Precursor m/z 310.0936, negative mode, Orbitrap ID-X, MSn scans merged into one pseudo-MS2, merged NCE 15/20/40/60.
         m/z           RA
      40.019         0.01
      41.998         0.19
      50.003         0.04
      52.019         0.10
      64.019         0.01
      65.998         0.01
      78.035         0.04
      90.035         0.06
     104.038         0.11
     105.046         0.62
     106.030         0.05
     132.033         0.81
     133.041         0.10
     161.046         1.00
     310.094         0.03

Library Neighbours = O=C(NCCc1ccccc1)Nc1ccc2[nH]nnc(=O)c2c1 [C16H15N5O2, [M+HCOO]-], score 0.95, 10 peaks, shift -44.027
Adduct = [M-H]-
Formula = C15H13N5O3
Groups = methoxy, urea, benzene ring
Smiles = COc1ccc(NC(=O)Nc2ccc3[nH]nnc(=O)c3c2)cc1
